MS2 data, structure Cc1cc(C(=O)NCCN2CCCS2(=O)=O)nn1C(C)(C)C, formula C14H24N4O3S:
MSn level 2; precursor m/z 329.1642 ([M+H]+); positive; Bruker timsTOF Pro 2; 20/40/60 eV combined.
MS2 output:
Minor (up to 5%) | 255.0918 [C10H15N4O2S+]
Moderate (5 to 30%) | 148.0438 [C5H10NO2S+]	108.0568 [C5H6N3+]	329.1650 [C14H25N4O3S+]	165.0708
Major (over 30%) | 273.1026 [C10H17N4O3S+]	109.0411 [C5H5N2O+]	152.0830 [C7H10N3O+]
